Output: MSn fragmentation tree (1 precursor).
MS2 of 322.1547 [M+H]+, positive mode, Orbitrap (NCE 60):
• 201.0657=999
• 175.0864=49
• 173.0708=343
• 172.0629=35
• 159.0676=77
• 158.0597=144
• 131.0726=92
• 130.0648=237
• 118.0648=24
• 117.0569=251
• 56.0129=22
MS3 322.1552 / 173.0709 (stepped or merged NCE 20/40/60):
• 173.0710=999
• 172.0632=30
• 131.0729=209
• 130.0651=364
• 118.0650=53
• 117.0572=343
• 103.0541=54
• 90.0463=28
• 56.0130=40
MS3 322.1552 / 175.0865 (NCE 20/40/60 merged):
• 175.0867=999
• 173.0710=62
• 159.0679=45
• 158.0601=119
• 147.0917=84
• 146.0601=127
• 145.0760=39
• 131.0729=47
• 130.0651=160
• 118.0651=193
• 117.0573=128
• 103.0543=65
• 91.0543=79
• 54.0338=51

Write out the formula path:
C19H20N3O2+, minus C9H11NO gives C10H9N2O+
C19H20N3O2+, minus C9H9NO gives C10H11N2O+
{"formula": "C19H19N3O2", "smiles": "O=C(NCCc1ccccc1)NCc1ccc(-c2ccco2)nc1"}
